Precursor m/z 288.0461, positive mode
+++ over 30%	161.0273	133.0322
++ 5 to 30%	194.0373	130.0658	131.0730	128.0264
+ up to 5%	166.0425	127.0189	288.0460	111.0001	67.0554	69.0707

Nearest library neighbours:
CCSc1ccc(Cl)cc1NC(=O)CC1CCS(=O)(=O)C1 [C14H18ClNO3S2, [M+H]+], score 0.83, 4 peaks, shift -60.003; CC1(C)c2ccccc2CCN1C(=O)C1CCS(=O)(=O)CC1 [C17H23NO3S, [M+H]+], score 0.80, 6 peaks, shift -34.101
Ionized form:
[M+H]+
Monoisotopic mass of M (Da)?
287.0383
Formula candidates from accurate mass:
C9H9N3O8 (-0.5 ppm), C12H14ClNO3S (+1.9 ppm), C9H15ClFNO4S (-2.1 ppm), C9H12ClF2NO5 (+5.6 ppm); 46 CHNOPSFCl formulas within 10 ppm
Neutral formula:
C12H14ClNO3S
Precursor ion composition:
C12H15ClNO3S+
Top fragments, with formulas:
194.0373 C10H9ClNO+, 161.0273 C6H9O3S+, 133.0322 C5H9O2S+
SMILES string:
O=C(CC1CCS(=O)(=O)C1)Nc1cccc(Cl)c1
Instrument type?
Bruker timsTOF Pro 2
Energy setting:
stepped 20/40/60 eV
Collision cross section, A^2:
164.7
